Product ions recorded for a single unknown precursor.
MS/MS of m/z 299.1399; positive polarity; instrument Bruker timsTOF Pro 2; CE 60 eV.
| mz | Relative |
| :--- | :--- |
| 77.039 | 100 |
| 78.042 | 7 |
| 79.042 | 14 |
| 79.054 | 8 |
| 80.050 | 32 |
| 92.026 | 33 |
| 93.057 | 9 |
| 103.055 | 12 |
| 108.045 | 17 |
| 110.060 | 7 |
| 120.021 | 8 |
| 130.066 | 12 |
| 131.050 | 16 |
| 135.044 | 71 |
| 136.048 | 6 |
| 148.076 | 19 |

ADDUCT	[M+H]+
FORMULA	C17H18N2O3
SMILES	C1CC(NC(=O)c2ccccc2OC)C(c2cccnc2)O1
